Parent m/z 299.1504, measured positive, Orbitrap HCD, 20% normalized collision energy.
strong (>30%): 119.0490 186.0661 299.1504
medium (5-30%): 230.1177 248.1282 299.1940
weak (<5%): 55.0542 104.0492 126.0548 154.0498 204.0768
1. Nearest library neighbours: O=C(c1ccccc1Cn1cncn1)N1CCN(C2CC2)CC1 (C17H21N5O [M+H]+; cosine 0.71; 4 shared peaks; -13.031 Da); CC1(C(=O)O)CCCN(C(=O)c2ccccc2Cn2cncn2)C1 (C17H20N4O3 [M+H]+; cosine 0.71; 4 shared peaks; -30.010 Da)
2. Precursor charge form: [M+H]+
3. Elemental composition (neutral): C16H18N4O2
4. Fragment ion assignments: 230.1177 C14H16NO2+, 186.0661 C10H8N3O+, 119.0490 C8H7O+
5. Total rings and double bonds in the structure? 10
6. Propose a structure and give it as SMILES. O=C(c1cccc(Cn2ccnn2)c1)N1CC2COCC2C1
